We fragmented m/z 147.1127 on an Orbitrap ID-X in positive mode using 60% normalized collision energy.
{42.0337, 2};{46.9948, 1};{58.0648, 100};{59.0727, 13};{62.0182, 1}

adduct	[M+H]+
formula	C6H15N2O2+
fragments	59.0727 C3H9N+, 58.0648 C3H8N+
class	Organic acids and derivatives > Carboxylic acids and derivatives > Amino acids, peptides, and analogues
groups	carboxylic acid
smiles	C[N+](C)(C)NCCC(=O)O
name	Mildronate
